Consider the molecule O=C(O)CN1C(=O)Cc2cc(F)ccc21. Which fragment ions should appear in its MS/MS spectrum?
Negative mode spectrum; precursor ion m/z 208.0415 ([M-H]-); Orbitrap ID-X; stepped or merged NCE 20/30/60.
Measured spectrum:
major (> 30 %) | 164.0511 [C9H7FNO-], 149.0277 [C8H4FNO-], 134.0408 [C8H5FN-]
moderate (5–30 %) | 208.0408 [C10H7FNO3-], 114.0344 [C8H4N-]
minor (≤ 5 %) | 146.0408 [C9H5FN-]
